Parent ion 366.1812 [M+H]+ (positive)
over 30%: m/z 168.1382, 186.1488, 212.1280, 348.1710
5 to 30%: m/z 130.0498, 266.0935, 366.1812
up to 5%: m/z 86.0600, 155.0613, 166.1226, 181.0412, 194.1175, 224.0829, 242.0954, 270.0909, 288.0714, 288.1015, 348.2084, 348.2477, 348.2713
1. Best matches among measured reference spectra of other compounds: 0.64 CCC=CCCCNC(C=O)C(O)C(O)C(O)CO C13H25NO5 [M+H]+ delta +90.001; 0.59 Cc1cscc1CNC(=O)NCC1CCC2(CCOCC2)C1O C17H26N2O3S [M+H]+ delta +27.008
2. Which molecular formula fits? C18H24FN3O4
3. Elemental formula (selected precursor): C18H25FN3O4+
4. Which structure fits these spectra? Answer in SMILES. NC(=O)c1cc(NC(=O)N2CCOCC2C2CCCCC2O)ccc1F
5. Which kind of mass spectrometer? Orbitrap ID-X
6. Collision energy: NCE 15%
